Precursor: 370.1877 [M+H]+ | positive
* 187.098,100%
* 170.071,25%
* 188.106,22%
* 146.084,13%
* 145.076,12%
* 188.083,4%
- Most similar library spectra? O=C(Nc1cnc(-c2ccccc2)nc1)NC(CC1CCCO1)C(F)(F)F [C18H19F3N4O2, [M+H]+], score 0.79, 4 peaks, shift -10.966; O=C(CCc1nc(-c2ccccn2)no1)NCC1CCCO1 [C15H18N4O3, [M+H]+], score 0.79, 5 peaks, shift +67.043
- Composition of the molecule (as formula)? C19H23N5O3
- Fragment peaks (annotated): 187.098 C10H11N4+; 170.071 C10H8N3+
- Functional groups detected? methoxy, aniline nitrogen, benzene ring, pyrimidine
- Substance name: trimetrexate
- Structure, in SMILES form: c1(C)c(CNc2cc(OC)c(OC)c(OC)c2)ccc2nc(N)nc(N)c12
- Instrument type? Orbitrap ID-X
- CE: 60% (normalized)
